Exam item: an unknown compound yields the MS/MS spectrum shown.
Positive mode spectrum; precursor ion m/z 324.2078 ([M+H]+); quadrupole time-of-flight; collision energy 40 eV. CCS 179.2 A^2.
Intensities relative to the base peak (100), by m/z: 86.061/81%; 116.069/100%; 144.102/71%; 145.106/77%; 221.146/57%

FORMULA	C17H26FN3O2
GROUPS	amide, alcohol, tertiary amine, aniline nitrogen, benzene ring, piperazine, aryl fluoride
SMILES	CCC(O)C(=O)NCCCN1CCN(c2ccccc2F)CC1
NAME	N-{3-[4-(2-fluorophenyl)piperazin-1-yl]propyl}-2-hydroxybutanamide
